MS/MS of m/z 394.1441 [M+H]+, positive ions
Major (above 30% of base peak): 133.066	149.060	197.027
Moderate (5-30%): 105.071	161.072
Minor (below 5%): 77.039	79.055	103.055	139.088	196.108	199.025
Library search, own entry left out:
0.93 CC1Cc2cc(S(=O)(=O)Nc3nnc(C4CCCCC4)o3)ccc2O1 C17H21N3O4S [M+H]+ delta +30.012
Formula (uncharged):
C18H23N3O5S
What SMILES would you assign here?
CC1Cc2cc(S(=O)(=O)N3CCOC(c4nnc(C(C)C)o4)C3)ccc2O1
MS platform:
Bruker timsTOF Pro 2
Which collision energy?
40 eV
CCS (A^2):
194.2
